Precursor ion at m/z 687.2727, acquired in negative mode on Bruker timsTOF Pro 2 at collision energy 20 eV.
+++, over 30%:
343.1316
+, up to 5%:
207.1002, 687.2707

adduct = [2M-H]-
formula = C16H17FN6O2
smiles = Cn1ncc2c(=O)[nH]c(NCCNC(=O)Cc3ccc(F)cc3)nc21
